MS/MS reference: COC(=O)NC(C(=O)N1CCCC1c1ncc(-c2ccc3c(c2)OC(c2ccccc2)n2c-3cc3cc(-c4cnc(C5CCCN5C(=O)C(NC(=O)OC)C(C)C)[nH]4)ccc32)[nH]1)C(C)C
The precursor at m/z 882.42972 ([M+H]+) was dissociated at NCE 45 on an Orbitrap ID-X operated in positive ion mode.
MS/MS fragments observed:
mass & rel. int. & annotation \\
70.06473 & 100 & C4H8N+ \\
98.05965 & 15 &  \\
130.08581 & 46 & C6H12NO2+ \\
328.07263 & 7 &  \\
482.19742 & 19 &  \\
534.23120 & 7 &  \\
708.32074 & 7 &  \\
